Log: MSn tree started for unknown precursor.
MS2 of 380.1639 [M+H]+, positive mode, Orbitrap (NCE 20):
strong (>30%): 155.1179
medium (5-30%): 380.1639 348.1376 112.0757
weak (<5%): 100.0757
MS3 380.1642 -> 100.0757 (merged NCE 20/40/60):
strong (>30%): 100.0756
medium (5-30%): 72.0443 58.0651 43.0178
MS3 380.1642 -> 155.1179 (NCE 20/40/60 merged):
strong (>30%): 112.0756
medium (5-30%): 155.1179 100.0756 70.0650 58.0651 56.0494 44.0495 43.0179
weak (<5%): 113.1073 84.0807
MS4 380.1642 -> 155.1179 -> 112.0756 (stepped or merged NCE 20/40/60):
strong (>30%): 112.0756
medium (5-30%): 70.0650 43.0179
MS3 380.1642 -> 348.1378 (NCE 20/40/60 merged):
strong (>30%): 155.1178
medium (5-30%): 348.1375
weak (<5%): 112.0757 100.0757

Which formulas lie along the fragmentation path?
C18H26N3O4S+ -(C13H16N2O3S)-> C5H10NO+
C18H26N3O4S+ -(C10H11NO3S)-> C8H15N2O+ -(C2H5N)-> C6H10NO+
C18H26N3O4S+ -(CH4O)-> C17H22N3O3S+
Q: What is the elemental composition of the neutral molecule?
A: C18H25N3O4S
Q: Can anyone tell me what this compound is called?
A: methyl 2-{[(4-acetyl-1,4-diazepan-1-yl)acetyl]amino}-5,6-dihydro-4H-cyclopenta[b]thiophene-3-carboxylate
Q: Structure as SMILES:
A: COC(=O)c1c(NC(=O)CN2CCCN(C(C)=O)CC2)sc2c1CCC2
